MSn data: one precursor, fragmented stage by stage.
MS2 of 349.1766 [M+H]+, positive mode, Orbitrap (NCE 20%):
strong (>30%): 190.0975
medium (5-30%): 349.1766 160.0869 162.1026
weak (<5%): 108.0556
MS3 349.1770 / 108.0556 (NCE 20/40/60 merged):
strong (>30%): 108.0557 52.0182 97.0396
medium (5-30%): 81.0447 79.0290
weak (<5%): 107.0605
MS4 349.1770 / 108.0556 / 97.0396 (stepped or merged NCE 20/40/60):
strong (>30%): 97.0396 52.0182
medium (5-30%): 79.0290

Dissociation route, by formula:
C19H21N6O+, minus C14H15N3O gives C5H6N3+
formula: C19H20N6O
smiles: O=C(Nc1ccc(-c2cnc[nH]2)cc1)C1CCN(c2cnccn2)CC1
